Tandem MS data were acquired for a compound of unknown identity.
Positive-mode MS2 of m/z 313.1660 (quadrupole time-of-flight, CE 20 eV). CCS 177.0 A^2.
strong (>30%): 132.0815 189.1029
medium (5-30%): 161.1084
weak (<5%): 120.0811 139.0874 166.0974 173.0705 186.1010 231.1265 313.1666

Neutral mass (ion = [M+H]+): 313.1660 - 1.0073 = 312.1587 Da.
Formula: C17H20N4O2, +0.3 ppm, RDBE 10 (one of 31 candidates at 10 ppm).
Sub-formulas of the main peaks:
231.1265 C12H15N4O+, loss of C5H6O
189.1029 C11H13N2O+, loss of C6H8N2O
161.1084 C10H13N2+, loss of C7H8N2O2
132.0815 C9H10N+, loss of C8H11N3O2
Structural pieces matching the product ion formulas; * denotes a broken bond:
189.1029 *CN1CC(=O)NCC1c1ccccc1
Taken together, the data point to O=C1CN(Cc2noc(C3CCC3)n2)C(c2ccccc2)CN1 (C17H20N4O2).
